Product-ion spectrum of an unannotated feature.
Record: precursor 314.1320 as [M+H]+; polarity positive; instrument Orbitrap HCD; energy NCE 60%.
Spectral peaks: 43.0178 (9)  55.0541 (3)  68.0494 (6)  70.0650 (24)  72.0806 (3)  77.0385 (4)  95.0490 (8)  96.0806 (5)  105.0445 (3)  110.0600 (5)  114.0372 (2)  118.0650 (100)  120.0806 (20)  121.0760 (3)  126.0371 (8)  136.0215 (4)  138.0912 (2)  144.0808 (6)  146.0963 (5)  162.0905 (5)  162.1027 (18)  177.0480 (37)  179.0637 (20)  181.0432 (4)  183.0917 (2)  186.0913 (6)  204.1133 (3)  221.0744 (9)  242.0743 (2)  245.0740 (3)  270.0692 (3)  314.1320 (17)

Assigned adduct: [M+H]+. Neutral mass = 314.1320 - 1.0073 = 313.1247 Da.
Filtering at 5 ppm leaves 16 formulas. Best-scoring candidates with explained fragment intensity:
C17H19N3OS -0.5 ppm, 99%
C16H21ClFNO2 +0.8 ppm, 82%
C14H17F2N3O3 +3.0 ppm, 71%
C14H20FN3O2S -4.2 ppm, 95%
C10H16FN9S +4.4 ppm, 83%
Note: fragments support C17H19N3OS best. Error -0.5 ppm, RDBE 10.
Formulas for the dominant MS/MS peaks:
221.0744 C11H13N2OS+, loss of C6H7N
179.0637 C9H11N2S+, loss of C8H9NO
177.0480 C9H9N2S+, loss of C8H11NO
77.0385 C6H5+, loss of C11H15N3OS; phenyl
70.0650 C4H8N+, loss of C13H12N2OS; pyrrolinium (proline/pyrrolidine immonium)
68.0494 C4H6N+, loss of C13H14N2OS
43.0178 C2H3O+, loss of C15H17N3S
Each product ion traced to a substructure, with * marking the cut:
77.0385 *c1ccccc1
70.0650 *N1CCCC1
68.0494 *N1CCCC1
Our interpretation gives 1-[6-methyl-1-phenyl-4-(1-pyrrolidinyl)-2-thioxo-1,2-dihydro-5-pyrimidinyl]ethanone (C17H19N3OS): CC(=O)c1c(N2CCCC2)nc(=S)n(-c2ccccc2)c1C
